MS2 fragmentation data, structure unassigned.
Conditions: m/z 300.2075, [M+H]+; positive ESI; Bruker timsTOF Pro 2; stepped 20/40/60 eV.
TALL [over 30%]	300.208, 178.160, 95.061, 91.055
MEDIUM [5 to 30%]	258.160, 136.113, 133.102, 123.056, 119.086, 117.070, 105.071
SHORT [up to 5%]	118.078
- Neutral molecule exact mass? 299.1998
- What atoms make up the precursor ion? C18H26N3O+
- Fragment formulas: 178.160 C12H20N+; 133.102 C10H13+; 105.071 C8H9+; 95.061 C5H7N2+; 91.055 C7H7+
- Which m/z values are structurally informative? 91.055 = benzyl/tropylium
- Molecular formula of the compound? C18H25N3O
- Count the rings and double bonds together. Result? 8
- Structure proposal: CC(C)c1ccc(CCCNC(=O)Cc2cnn(C)c2)cc1
- Common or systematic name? 2-(1-methyl-1H-pyrazol-4-yl)-N-{3-[4-(propan-2-yl)phenyl]propyl}acetamide
